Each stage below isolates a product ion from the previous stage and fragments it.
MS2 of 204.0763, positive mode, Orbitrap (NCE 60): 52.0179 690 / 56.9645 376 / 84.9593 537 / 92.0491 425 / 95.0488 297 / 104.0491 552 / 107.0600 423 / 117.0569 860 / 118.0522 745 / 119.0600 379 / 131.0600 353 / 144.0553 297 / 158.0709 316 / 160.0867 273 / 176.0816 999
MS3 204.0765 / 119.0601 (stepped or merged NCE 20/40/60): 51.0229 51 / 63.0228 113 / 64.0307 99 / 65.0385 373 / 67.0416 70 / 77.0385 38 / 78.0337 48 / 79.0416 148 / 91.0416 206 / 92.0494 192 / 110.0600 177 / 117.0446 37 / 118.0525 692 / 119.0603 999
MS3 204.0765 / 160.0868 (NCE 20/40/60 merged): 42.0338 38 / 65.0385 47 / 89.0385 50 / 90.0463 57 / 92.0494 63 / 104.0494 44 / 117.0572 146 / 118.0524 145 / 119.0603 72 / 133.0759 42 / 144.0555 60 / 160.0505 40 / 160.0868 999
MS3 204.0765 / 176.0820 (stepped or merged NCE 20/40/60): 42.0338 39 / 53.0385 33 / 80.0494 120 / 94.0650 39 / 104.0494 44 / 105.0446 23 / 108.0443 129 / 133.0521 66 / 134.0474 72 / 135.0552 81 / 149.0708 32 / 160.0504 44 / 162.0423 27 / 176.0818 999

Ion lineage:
C10H10N3O2+, minus CO2 gives C9H10N3+
C10H10N3O2+, minus CO gives C9H10N3O+
ADDUCT: [M+H]+
FORMULA: C10H9N3O2
SMILES: Cn1cc(-c2cncc(C(=O)O)c2)cn1
